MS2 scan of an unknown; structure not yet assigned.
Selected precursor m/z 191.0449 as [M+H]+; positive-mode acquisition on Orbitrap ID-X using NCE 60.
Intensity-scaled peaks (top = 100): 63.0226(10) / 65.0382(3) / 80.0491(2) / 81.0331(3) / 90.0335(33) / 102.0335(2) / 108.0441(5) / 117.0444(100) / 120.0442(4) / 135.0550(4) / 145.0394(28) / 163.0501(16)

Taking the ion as [M+H]+, the neutral mass is 191.0449 - 1.0073 = 190.0376 Da.
5 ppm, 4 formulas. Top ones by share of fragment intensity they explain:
C7H8F2N2S 0.0 ppm, 23%
C9H6N2O3 -1.1 ppm, 100%
C6H10ClF3O +2.1 ppm, 0%
C5H10F3O2P +3.0 ppm, 0%
m/z 145.0394 fits C9H6N2O3 (as C8H5N2O+) and rules out C7H8F2N2S.
Most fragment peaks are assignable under C9H6N2O3, so it is kept (-1.1 ppm, RDBE 8).
Going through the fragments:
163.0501 C8H7N2O2+, loss of carbon monoxide (CO)
145.0394 C8H5N2O+, loss of formic acid (or H2O + CO) (CH2O2)
117.0444 C7H5N2+, loss of C2H2O3
Compound: O=C(O)c1ccc2c(=O)[nH]ccc2n1; Formula: C9H6N2O3
